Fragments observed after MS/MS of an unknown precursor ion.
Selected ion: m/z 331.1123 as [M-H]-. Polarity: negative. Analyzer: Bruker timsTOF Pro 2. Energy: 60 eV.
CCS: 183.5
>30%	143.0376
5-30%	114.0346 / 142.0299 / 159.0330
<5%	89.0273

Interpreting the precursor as [M-H]- gives M = 331.1123 + 1.0073, i.e. 332.1196 Da.
Of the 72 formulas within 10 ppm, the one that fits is C17H20N2O3S (+0.3 ppm, RDBE 9).
How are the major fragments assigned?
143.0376 C9H5NO-, loss of C8H14NO2S
142.0299 C9H4NO-, loss of C8H15NO2S
114.0346 C8H4N-, loss of C9H15NO3S
This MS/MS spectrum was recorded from O=c1ccc2cc(S(=O)(=O)N3CCC(C4CC4)CC3)ccc2[nH]1, which has the formula C17H20N2O3S.
